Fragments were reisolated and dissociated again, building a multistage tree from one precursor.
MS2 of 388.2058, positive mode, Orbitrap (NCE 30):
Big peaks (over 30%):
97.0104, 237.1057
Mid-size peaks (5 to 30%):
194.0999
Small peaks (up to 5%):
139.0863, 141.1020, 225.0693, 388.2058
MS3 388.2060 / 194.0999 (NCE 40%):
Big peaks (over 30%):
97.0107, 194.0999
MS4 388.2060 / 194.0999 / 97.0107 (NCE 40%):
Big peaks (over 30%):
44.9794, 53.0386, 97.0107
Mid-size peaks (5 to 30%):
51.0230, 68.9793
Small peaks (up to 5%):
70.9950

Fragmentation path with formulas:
C21H30N3O2S+, minus C10H14N2O2 gives C11H16NS+, minus C6H11N gives C5H5S+
Precursor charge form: [M+H]+. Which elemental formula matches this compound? C21H29N3O2S. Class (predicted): Phenol ethers / Anisoles. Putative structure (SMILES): C(NC(=O)NCCc1ccc(OC)cc1)C1CCN(Cc2ccsc2)CC1.
